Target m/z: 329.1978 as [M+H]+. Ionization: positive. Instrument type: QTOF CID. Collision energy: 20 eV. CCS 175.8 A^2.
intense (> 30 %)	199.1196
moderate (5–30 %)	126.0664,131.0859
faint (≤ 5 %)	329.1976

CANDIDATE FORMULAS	C18H24N4O2 (+1.8 ppm), C17H29ClN2O2 (-3.8 ppm), C13H30FN2O4P (-6.7 ppm); 29 CHNOPSFCl formulas within 10 ppm
FORMULA	C18H24N4O2
FRAGMENTS	199.1196 C8H15N4O2+; 131.0859 C10H11+; 126.0664 C5H8N3O+
GROUPS	alcohol; tertiary amine; benzene ring
SMILES	OCCN(Cc1nnc2n1CCOC2)C1CCCc2ccccc21
